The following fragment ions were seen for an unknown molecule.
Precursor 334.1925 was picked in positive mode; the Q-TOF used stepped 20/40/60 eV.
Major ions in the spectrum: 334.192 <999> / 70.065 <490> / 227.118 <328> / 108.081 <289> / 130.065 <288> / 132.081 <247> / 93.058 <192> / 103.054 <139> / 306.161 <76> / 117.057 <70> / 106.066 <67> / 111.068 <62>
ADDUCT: [M+H]+
FORMULA: C21H23N3O
SMILES: CN(c1ccccc1)C1CCN(C(=O)CCc2ccc(C#N)cc2)C1
